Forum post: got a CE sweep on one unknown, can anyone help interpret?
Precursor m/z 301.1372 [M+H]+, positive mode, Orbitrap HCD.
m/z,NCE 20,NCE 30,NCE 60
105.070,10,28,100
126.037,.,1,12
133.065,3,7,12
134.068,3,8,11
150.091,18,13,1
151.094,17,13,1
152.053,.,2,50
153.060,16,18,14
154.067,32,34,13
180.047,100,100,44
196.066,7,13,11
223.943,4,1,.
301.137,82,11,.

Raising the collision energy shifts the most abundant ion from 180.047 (C9H10NOS+) to 105.070 (C8H9+).
{"fragments": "196.066 C9H12N2OS+, 180.047 C9H10NOS+, 153.060 C8H11NS+, 152.053 C8H10NS+, 150.091 C9H12NO+, 133.065 C9H9O+, 126.037 C6H8NS+, 105.070 C8H9+", "formula": "C17H20N2OS", "name": "7-METHYL-N-[(4-METHYLPHENYL)METHYL]-4H,5H,6H,7H-THIENO[2,3-B]PYRIDINE-2-CARBOXAMIDE", "smiles": "Cc1ccc(CNC(=O)c2cc3c(s2)N(C)CCC3)cc1"}
